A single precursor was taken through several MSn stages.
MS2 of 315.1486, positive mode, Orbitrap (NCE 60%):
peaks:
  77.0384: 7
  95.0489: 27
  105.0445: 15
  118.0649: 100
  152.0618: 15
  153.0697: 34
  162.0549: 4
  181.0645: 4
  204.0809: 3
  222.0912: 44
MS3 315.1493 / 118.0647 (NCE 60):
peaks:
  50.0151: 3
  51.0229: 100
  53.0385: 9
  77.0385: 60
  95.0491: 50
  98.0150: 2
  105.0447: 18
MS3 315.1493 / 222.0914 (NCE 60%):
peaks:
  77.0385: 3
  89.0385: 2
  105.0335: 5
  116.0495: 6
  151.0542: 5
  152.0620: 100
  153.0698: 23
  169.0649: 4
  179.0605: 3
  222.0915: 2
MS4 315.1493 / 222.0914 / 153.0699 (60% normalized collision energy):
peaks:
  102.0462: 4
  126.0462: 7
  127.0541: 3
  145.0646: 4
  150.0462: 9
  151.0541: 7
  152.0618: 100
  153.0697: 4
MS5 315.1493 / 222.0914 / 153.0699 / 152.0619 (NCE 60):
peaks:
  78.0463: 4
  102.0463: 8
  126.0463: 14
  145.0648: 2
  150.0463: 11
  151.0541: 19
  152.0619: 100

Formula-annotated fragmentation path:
C21H19N2O+, minus C13H11NO gives C8H8N+
C21H19N2O+, minus C6H7N gives C15H12NO+, minus C3H3NO gives C12H9+, minus H gives C12H8+
adduct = [M+H]+
formula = C21H18N2O
smiles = CC1=Nc2ccccc2C(O)(c2ccccc2)N1c1ccccc1
